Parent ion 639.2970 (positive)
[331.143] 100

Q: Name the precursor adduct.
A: [2M+Na]+
Q: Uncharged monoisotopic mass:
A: 308.1536
Q: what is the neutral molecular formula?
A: C16H21FN2O3
Q: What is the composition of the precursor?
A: C32H42F2N4NaO6+
Q: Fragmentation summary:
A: 331.143 C16H21FN2NaO3+
Q: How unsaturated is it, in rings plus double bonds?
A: 7
Q: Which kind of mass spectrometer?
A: Bruker timsTOF Pro 2
Q: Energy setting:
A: 20 eV
Q: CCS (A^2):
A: 255.7
